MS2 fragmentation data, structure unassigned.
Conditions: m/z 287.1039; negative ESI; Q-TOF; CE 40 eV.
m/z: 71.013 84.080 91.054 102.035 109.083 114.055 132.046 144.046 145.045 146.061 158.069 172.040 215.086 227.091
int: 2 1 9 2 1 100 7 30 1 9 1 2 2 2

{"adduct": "[M-H]-", "neutral_mass": "288.1110", "precursor_ion": "C15H15N2O4-", "fragments": "144.046 C9H6NO-, 114.055 C5H8NO2-, 91.054 C7H7-", "formula": "C15H16N2O4", "rdbe": "9", "groups": "carboxylic acid; amide; lactam; benzene ring", "name": "(1s,3s)-3-[2-(1-oxo-2,3-dihydro-1H-isoindol-2-yl)acetamido]cyclobutane-1-carboxylic acid", "smiles": "O=C(CN1Cc2ccccc2C1=O)NC1CC(C(=O)O)C1"}
